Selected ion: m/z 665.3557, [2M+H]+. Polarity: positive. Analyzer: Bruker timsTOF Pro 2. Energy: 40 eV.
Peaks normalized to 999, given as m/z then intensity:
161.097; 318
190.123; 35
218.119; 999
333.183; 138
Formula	C18H24N2O4
Groups	lactone; amide; benzene ring
Smiles	CC1CC(NC(=O)CNC(=O)c2ccc(C(C)(C)C)cc2)C(=O)O1
Name	2-[(4-tert-butylphenyl)formamido]-N-(5-methyl-2-oxooxolan-3-yl)acetamide
